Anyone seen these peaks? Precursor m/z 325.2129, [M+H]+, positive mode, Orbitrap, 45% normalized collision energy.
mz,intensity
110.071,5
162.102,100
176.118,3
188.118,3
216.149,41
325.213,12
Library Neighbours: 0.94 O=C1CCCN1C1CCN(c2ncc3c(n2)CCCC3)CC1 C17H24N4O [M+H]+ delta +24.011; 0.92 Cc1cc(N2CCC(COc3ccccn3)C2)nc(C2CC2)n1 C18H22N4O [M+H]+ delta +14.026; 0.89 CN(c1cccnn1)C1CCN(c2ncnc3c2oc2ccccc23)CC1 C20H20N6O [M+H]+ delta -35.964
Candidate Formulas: C17H34ClFS (+0.8 ppm), C18H24N6 (-1.9 ppm), C15H30F2N2OS (+2.9 ppm), C15H33O5P (-2.9 ppm), C16H33ClO4 (-3.4 ppm); 11 CHNOPSFCl formulas within 5 ppm
Formula: C18H24N6
Precursor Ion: C18H25N6+
Groups: piperidine; pyrimidine
Smiles: n1cnc(N2CCC(Nc3cc(C)ncn3)CC2)c2c1CCCC2
